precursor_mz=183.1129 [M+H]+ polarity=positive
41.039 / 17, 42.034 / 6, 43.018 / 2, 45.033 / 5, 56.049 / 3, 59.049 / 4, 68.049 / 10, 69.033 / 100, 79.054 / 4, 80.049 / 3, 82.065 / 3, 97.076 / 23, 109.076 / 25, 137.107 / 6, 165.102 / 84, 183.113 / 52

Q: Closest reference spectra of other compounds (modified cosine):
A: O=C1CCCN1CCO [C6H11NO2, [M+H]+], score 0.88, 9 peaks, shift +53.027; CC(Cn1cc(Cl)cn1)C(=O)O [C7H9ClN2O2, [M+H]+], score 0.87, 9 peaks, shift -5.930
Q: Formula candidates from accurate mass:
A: C9H14N2O2 (+0.5 ppm)
Q: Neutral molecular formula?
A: C9H14N2O2
Q: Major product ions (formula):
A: 165.102 C9H13N2O+, 109.076 C6H9N2+, 69.033 C4H5O+
Q: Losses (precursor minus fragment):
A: H2O (water) to 165.102
Q: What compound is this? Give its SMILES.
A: Cc1cc(C)n(CC(C)C(=O)O)n1
Q: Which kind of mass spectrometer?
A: Orbitrap ID-X, MSn scans merged into one pseudo-MS2
Q: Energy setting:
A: NCE 20/30/40/60 merged
